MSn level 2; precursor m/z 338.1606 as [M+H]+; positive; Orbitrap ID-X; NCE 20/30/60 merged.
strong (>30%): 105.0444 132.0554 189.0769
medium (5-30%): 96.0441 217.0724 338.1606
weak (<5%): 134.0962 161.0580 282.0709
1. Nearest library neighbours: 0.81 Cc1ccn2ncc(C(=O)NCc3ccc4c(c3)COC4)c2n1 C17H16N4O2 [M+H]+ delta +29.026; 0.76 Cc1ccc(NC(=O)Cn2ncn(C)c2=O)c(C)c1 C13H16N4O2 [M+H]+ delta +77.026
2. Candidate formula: C18H19N5O2
3. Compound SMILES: Cc1cccc(NC(=O)Cn2nc(-c3ccccn3)n(C)c2=O)c1C
